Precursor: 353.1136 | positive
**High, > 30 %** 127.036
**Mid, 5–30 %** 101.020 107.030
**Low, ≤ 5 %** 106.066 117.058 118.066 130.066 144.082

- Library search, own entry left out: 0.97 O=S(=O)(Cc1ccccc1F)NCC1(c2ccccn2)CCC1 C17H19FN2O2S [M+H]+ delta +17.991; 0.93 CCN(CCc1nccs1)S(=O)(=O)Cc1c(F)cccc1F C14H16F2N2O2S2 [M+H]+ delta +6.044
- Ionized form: [M+H]+
- Write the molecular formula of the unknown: C17H18F2N2O2S
- Annotate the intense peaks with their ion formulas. 127.036 C7H5F2+
- Structural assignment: c1c(F)ccc(CS(=O)(=O)NCC2(c3ccccn3)CCC2)c1F
- Instrument: Bruker timsTOF Pro 2
- Collision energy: 60 eV
- Collision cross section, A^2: 174.9
